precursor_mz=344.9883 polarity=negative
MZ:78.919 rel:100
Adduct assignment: [M-H]-. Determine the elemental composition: C15H11BrN2O3. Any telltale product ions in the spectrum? 78.919 = bromide. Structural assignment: c1cnc(-c2ccc(C)c(NC(=O)c3ccc(Br)o3)c2)o1. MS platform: Bruker timsTOF Pro 2. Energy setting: 40 eV. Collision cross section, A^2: 174.0.
